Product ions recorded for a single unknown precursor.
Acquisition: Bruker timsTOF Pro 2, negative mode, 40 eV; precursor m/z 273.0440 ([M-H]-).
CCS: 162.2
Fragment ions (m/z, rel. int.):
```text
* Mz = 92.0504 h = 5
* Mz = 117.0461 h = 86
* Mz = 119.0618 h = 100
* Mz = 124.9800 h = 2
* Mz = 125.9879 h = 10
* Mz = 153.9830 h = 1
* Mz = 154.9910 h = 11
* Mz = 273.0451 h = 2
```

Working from [M-H]-: M = 273.0440 + 1.0073 = 274.0513 Da.
Neutral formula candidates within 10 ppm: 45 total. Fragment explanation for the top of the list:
C7H11ClN8S -1.1 ppm, 100%
C14H11ClN2O2 +1.4 ppm, 100%
C13H11N2O3P +2.0 ppm, 100%
C10H12FN2O4P -2.2 ppm, 100%
C9H12Cl2N6 +4.5 ppm, 100%
Equally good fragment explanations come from C14H11ClN2O2 and C9H12Cl2N6. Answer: C14H11ClN2O2, with +1.4 ppm error and RDBE 10.
Annotated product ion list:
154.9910 C7H4ClO2-, loss of C7H6N2
125.9879 C6H3ClO-, loss of C8H7N2O
119.0618 C7H7N2-, loss of C7H3ClO2
117.0461 C7H5N2-, loss of C7H5ClO2
92.0504 C6H6N-, loss of C8H4ClNO2
Which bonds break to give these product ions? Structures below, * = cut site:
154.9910 *C(=O)c1ccc(O)c(Cl)c1
125.9879 *c1ccc(O)c(Cl)c1
119.0618 *N1CCc2cnccc21
117.0461 *N1CCc2cnccc21
Candidate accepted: c1nccc2c1CCN2C(=O)c1ccc(O)c(Cl)c1, C14H11ClN2O2.
